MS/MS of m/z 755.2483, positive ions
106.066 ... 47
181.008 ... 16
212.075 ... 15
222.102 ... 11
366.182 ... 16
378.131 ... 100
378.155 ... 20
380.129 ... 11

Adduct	[2M+H]+
Formula	C21H19N3O2S
Fragments	106.066 C7H8N+
Rdbe	14
Smiles	O=S(=O)(c1c[nH]c2ncccc12)N(CCc1ccccc1)c1ccccc1
Name	N-phenyl-N-(2-phenylethyl)-1H-pyrrolo[2,3-b]pyridine-3-sulfonamide
Instrument	Bruker timsTOF Pro 2
Collision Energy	60 eV
Ccs	260.8
